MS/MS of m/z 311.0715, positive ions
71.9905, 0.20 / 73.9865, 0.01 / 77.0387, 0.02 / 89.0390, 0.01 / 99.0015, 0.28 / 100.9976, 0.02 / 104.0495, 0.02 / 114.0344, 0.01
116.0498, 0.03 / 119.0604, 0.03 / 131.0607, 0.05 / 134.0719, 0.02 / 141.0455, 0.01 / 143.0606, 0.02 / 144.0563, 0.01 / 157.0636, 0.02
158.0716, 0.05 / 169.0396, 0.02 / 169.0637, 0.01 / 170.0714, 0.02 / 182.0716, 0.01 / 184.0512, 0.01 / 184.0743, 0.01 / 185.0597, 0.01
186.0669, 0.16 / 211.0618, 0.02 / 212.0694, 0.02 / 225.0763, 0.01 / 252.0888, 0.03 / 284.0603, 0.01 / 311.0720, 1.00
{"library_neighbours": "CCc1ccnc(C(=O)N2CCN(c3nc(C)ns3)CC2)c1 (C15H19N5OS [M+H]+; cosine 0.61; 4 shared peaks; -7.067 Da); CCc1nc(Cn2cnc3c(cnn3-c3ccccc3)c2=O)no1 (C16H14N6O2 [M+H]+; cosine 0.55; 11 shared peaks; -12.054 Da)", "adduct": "[M+H]+", "neutral_mass": "310.0637", "candidate_formulas": "C11H19O6PS (+0.7 ppm), C14H10N6OS (+1.8 ppm), C11H17ClFN2O3P (-2.3 ppm), C7H14ClF3N4O4 (-4.3 ppm); 76 CHNOPSFCl formulas within 10 ppm", "formula": "C14H10N6OS", "fragments": "99.0015 C3H3N2S+", "name": "1-phenyl-5-[(1,2,5-thiadiazol-3-yl)methyl]-1H,4H,5H-pyrazolo[3,4-d]pyrimidin-4-one", "smiles": "O=c1c2cnn(-c3ccccc3)c2ncn1Cc1cnsn1", "instrument": "Bruker timsTOF Pro 2", "collision_energy": "stepped 20/40/60 eV", "ccs": "171.4"}
